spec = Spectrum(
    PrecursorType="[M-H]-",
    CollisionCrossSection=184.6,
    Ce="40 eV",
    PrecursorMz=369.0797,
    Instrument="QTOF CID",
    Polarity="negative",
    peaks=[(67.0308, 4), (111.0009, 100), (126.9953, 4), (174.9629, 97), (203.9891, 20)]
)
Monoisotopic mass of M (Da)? 370.0866. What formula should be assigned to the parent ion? C15H18ClN4O3S-. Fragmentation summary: 203.9891 C7H7ClNO2S-; 174.9629 C6H4ClO2S-; 111.0009 C6H4Cl-; 67.0308 C3H3N2-. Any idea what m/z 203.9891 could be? C7H7ClNO2S-. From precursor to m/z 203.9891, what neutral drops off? C8H11N3O. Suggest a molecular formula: C15H19ClN4O3S. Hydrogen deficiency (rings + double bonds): 8. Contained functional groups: amide; sulfonamide; benzene ring; imidazole; aryl chloride. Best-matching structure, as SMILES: C(CNC(=O)CN(C)S(=O)(=O)c1ccc(Cl)cc1)Cn1ccnc1.
